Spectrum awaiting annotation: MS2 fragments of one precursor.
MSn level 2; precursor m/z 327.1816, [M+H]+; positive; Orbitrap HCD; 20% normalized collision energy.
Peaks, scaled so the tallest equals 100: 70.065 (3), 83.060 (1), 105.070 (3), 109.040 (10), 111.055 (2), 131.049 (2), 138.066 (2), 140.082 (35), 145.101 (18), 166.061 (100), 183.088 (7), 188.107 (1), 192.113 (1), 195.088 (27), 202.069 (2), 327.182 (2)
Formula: C18H22N4O2
Groups: urea, benzene ring
Smiles: CC1(C)CN(C(=O)NCc2nc(C3CC3)no2)C1c1ccccc1
